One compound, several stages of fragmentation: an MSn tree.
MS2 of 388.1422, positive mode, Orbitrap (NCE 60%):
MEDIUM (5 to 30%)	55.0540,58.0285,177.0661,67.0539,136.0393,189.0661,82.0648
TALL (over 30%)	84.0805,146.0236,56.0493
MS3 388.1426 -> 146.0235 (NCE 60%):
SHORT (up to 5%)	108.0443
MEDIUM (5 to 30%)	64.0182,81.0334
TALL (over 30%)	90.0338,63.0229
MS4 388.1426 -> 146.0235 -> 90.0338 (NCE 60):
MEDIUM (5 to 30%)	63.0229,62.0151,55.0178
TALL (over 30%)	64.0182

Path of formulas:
C20H23ClN3O3+ -(C12H19ClN2O)-> C8H4NO2+ -(C2O2)-> C6H4N+
- Which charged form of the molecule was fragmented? [M+H]+
- Give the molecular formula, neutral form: C20H22ClN3O3
- So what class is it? Benzene and substituted derivatives / N-phenylureas
- Output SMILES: c1ccc(NC(=O)N2CCC(Oc3ccccc3Cl)CC2)cc1C(=O)NC
